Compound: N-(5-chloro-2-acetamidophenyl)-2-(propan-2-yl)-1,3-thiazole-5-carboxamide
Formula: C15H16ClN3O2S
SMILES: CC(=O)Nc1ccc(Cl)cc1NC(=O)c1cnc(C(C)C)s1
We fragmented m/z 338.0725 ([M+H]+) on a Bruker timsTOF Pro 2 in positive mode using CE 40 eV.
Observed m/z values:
[83.9907: 13; 113.0298: 5; 126.0376: 100; 128.0533: 9; 154.0325: 52; 167.0374: 2; 169.0164: 5; 172.0431: 4]
CCS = 182.5
